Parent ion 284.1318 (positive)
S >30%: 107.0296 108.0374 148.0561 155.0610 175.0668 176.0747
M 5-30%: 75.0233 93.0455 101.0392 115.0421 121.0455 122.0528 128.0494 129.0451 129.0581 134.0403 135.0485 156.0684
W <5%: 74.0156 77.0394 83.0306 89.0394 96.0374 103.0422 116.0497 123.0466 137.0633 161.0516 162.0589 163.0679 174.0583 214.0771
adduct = [M+H]+
candidate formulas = C12H23F2NS2 (+1.9 ppm), C15H14FN5 (+4.2 ppm), C10H21NO8 (-7.7 ppm), C12H20F3NOS (+9.7 ppm); 20 CHNOPSFCl formulas within 10 ppm
formula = C15H14FN5
rdbe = 11
smiles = c1(F)cc(CNc2nccc(C)n2)ccc1-n1ccnc1
instrument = Bruker timsTOF Pro 2
collision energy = 60 eV
